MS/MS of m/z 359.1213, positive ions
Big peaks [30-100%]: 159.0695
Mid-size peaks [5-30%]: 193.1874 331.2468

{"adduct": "[M+H]+", "neutral_mass": "358.1140", "candidate_formulas": "C16H17F3N2O4 (-0.1 ppm), C21H20ClFO2 (+1.2 ppm), C11H24Cl2N6OS (+8.6 ppm); 101 CHNOPSFCl formulas within 10 ppm", "formula": "C16H17F3N2O4", "precursor_ion": "C16H18F3N2O4+", "name": "3-(2-{[5-oxo-1-(2,2,2-trifluoroethyl)pyrrolidin-3-yl]formamido}ethyl)benzoic acid", "smiles": "O=C(O)c1cccc(CCNC(=O)C2CC(=O)N(CC(F)(F)F)C2)c1", "instrument": "Bruker timsTOF Pro 2", "collision_energy": "60 eV", "ccs": "175.9"}
